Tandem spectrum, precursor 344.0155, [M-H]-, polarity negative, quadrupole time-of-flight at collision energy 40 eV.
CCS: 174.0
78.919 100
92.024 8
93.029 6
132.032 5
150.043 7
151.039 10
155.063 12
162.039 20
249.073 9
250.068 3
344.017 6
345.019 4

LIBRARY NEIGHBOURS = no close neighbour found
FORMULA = C14H12BrN5O
FRAGMENTS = 150.043 C5H4N5O-, 132.032 C5H2N5-, 78.919 Br-
SMILES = O=c1nc(N2CCc3c(Br)cccc3C2)[nH]c2[nH]ncc12
